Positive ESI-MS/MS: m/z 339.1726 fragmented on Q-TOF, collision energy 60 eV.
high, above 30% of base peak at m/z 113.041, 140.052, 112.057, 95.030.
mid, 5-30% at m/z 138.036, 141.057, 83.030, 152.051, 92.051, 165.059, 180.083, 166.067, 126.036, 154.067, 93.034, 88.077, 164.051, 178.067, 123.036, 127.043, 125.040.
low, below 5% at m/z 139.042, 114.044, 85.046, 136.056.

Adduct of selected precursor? [M+H]+. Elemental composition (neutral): C17H23FN2O4. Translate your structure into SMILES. O=C(CNc1cc(F)ccc1OCC1CCCO1)N1CCOCC1.
